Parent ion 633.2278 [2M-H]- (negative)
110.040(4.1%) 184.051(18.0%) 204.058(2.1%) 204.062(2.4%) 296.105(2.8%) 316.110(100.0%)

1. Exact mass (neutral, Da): 317.1176
2. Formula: C16H16FN3O3
3. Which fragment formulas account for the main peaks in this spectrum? 316.110 C16H15FN3O3-, 184.051 C10H6N3O-, 110.040 C6H5FN-
4. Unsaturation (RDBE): 10
5. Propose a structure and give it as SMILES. O=C(O)c1ccc(F)c(NC(=O)c2ccn(C3CCCC3)n2)c1
6. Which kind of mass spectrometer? Bruker timsTOF Pro 2
7. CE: 40 eV
8. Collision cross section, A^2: 236.7
